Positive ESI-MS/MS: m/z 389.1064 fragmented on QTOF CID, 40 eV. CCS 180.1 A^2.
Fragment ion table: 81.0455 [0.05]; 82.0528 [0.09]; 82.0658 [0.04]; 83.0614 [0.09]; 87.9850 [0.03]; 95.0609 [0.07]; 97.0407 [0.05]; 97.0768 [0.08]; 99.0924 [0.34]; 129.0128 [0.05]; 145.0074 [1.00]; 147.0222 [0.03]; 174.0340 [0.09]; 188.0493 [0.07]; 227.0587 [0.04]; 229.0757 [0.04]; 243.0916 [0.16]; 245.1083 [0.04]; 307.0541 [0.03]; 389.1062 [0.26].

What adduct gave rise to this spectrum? [M+H]+
Which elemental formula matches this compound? C13H20N6O4S2
Give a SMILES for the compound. CC1CN(S(=O)(=O)c2cn(C)cn2)CCN1S(=O)(=O)c1cn(C)cn1
